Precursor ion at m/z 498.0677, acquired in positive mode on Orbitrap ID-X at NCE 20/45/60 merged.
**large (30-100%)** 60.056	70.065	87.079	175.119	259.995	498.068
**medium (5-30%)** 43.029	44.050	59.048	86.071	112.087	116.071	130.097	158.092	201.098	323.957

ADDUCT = [M+H]+
FORMULA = C17H19N7O5S3
SMILES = NC(N)=NCCCC(NC(=O)c1sccc1NS(=O)(=O)c1cccc2nsnc12)C(=O)O
